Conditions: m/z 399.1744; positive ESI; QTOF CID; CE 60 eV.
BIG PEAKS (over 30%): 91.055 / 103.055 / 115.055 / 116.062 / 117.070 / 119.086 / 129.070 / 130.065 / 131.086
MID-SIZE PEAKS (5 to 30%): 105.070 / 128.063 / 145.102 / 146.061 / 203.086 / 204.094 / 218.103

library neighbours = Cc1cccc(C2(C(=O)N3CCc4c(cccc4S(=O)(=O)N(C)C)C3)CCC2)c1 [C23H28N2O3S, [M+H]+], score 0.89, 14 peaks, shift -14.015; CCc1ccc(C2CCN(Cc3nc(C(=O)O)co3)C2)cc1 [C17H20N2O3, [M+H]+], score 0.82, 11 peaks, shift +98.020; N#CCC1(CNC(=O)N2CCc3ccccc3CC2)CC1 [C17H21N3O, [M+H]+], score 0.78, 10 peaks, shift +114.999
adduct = [M+H]+
candidate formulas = C14H25ClF6N4 (-0.2 ppm), C16H25F3N2O6 (+1.6 ppm), C22H26N2O3S (+1.8 ppm), C10H23F5N8OS (+8.9 ppm); 117 CHNOPSFCl formulas within 10 ppm
formula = C22H26N2O3S
diagnostic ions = 91.055 = benzyl/tropylium
smiles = CNS(=O)(=O)c1cccc2c1CCN(C(=O)C1(c3ccccc3C)CCC1)C2
